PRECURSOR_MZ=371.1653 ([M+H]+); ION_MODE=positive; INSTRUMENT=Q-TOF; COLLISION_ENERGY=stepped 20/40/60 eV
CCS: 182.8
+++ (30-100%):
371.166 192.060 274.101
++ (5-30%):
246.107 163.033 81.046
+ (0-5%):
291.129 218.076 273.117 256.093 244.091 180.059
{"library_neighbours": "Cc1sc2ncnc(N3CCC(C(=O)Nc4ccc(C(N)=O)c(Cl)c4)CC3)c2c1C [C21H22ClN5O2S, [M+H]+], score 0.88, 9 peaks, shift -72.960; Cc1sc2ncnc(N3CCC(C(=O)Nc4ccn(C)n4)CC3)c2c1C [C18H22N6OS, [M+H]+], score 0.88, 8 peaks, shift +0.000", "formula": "C18H22N6OS", "groups": "amide, piperidine, thiophene, imidazole, pyrimidine", "name": "1-{5,6-dimethylthieno[2,3-d]pyrimidin-4-yl}-N-[(1H-imidazol-4-yl)methyl]piperidine-4-carboxamide", "smiles": "Cc1sc2ncnc(N3CCC(C(=O)NCc4c[nH]cn4)CC3)c2c1C"}
